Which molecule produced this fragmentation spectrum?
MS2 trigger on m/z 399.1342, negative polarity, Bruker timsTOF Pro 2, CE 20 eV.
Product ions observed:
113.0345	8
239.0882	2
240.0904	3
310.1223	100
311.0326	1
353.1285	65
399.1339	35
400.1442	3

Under [M+HCOO]-, neutral M equals 399.1342 - 44.9982 = 354.1360 Da.
Within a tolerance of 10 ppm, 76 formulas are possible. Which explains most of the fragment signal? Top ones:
C15H22N4O4S -0.5 ppm, 99%
C16H15FN8O +2.0 ppm, 99%
C23H18N2O2 -2.3 ppm, 99%
C12H20F2N4O6 +2.6 ppm, 99%
On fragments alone C15H22N4O4S and C23H18N2O2 are a draw. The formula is C15H22N4O4S (-0.5 ppm, RDBE 7).
Fragment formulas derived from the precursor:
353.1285 C15H21N4O4S-, loss of formic acid from the adduct (CH2O2)
310.1223 C14H20N3O3S-, loss of C2H3NO3
113.0345 C4H5N2O2-, loss of C12H18N2O4S
Interpreted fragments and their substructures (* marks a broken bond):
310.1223 *NC(C)C(=O)N1CCc2c(cccc2S(=O)(=O)N(C)C)C1
113.0345 *C(=O)C(C)NC(N)=O
Note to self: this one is CC(NC(N)=O)C(=O)N1CCc2c(cccc2S(=O)(=O)N(C)C)C1, C15H22N4O4S.
